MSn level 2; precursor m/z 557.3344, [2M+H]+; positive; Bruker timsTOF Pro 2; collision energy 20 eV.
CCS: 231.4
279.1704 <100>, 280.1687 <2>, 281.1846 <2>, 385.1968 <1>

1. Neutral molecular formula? C15H22N2O3
2. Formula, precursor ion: C30H45N4O6+
